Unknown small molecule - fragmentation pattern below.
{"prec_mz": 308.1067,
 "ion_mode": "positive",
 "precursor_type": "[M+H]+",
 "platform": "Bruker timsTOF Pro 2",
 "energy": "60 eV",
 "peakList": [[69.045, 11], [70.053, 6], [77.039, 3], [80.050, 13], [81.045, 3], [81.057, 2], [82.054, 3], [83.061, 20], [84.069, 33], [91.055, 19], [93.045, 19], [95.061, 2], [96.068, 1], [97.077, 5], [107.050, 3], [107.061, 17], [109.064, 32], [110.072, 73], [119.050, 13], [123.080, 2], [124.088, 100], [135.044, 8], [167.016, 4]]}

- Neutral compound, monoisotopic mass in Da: 307.0991
- Can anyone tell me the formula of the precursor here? C14H18N3O3S+
- Fragmentation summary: 124.088 C6H10N3+; 119.050 C8H7O+; 110.072 C5H8N3+; 107.061 C6H7N2+; 93.045 C5H5N2+; 91.055 C7H7+; 83.061 C4H7N2+; 80.050 C5H6N+
- Can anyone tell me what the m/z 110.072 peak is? C5H8N3+
- m/z 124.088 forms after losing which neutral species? C8H8O3S
- Marker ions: 91.055 = benzyl/tropylium
- Molecular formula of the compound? C14H17N3O3S
- RDBE: 8
- Substructures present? aniline nitrogen, sulfonamide, benzene ring, pyrazole
- Structure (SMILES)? CCc1nn(C)cc1NS(=O)(=O)c1ccc2c(c1)CCO2
